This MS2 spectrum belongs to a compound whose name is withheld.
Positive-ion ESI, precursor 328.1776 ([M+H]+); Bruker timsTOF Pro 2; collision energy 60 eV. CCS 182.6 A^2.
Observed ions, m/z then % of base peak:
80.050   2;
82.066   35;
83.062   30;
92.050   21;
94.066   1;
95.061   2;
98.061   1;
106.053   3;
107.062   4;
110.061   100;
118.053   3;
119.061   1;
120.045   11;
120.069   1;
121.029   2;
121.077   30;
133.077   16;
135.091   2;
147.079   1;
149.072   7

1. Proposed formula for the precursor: C17H22N5O2+
2. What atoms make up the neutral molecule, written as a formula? C17H21N5O2
3. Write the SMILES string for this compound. Cc1ccc(C(=O)NCC2CC(=O)N(C)C2c2nccn2C)cn1
4. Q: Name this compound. 6-methyl-N-{[(2R,3S)-1-methyl-2-(1-methyl-1H-imidazol-2-yl)-5-oxopyrrolidin-3-yl]methyl}pyridine-3-carboxamide
